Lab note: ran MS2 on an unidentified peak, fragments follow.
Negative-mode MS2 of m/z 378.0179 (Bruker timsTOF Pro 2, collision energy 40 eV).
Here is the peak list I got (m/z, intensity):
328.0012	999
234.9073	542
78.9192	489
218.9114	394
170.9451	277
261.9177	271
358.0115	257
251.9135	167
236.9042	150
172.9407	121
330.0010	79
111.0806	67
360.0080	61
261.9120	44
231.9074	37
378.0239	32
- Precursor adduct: [M-H]-
- Exact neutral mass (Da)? 379.0253
- Main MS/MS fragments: 358.0115 C14H17BrNO3S-; 328.0012 C13H15BrNO2S-; 251.9135 C6H4BrFNO2S-; 218.9114 C6H4BrO2S-; 78.9192 Br-
- State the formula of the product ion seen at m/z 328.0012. C13H15BrNO2S-
- Marker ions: 78.9192 = bromide
- Molecular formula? C14H19BrFNO3S
- What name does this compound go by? 5-bromo-2-fluoro-N-{[1-(hydroxymethyl)cyclohexyl]methyl}benzene-1-sulfonamide
- Structure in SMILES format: O=S(=O)(NCC1(CO)CCCCC1)c1cc(Br)ccc1F
